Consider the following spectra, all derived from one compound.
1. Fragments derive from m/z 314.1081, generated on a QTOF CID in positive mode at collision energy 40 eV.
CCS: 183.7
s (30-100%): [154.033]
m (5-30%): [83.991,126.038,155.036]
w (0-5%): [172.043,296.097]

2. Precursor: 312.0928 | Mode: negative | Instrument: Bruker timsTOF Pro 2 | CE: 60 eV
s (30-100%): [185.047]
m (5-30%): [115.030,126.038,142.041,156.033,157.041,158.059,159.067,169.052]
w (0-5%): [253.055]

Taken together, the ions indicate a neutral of 313.1008 from 314.1081 as [M+H]+, 313.1001 from 312.0928 as [M-H]-.
Proposed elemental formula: C15H15N5OS
Assigned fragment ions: from the [M+H]+ precursor, 154.033 C7H8NOS+, 126.038 C6H8NS+, 83.991 C3H2NS+
Propose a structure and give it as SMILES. CC(C)c1nc(C(=O)Nc2cccc(-c3nnc[nH]3)c2)cs1
